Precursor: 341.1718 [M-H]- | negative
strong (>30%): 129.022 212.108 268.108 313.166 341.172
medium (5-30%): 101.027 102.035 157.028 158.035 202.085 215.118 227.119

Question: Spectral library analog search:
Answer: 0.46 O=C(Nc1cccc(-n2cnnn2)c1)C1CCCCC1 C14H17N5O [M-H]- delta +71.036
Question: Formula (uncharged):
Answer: C17H22N6O2
Question: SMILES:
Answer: c1cc(NC(=O)CC2CCCC2)ccc1-n1nnc(C(=O)N(C)C)n1
Question: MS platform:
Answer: Orbitrap ID-X, MSn scans merged into one pseudo-MS2
Question: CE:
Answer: merged NCE 20/30/40/60
